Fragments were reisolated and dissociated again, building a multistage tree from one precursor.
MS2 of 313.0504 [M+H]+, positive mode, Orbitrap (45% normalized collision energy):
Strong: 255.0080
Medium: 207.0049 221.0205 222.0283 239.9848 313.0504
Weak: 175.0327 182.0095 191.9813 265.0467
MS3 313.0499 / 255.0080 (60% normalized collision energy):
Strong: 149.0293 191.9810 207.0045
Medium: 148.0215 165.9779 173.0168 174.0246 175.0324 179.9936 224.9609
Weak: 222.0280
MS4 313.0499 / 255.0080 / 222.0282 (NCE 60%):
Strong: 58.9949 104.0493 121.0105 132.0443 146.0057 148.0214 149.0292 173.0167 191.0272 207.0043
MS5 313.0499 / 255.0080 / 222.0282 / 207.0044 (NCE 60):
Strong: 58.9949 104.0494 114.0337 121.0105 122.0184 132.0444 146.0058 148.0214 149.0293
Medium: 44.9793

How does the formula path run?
C13H17N2OS3+, minus C3H6O gives C10H11N2S3+, minus HS gives C10H10N2S2+, minus CH3 gives C9H7N2S2+
- What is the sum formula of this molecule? C13H16N2OS3
- SMILES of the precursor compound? CSc1nc(SC)c2c3c(sc2n1)COC(C)(C)C3
